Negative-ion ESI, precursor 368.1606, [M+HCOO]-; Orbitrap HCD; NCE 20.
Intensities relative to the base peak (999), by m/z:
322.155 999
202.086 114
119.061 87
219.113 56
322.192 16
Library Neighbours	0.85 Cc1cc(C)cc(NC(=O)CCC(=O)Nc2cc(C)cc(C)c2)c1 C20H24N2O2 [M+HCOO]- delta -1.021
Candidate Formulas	C16H25ClF3N (-1.1 ppm), C19H21N3O2 (-3.0 ppm), C13H26ClN3O4 (+3.8 ppm); 14 CHNOPSFCl formulas within 5 ppm
Formula	C19H21N3O2
Fragments	322.155 C19H20N3O2-, 219.113 C12H15N2O2-, 202.086 C12H12NO2-, 119.061 C7H7N2-
Smiles	CC(C)C(NC(=O)c1ccccc1)C(=O)NN=Cc1ccccc1
